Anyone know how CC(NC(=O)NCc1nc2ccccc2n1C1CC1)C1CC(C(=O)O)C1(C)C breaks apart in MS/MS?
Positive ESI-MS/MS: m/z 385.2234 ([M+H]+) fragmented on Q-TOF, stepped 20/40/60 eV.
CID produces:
171.093 Th / 1.00
214.098 Th / 0.79
188.119 Th / 0.48
385.225 Th / 0.46
156.069 Th / 0.18
169.077 Th / 0.11
131.062 Th / 0.05
143.061 Th / 0.05
130.066 Th / 0.02
Collision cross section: 191.2
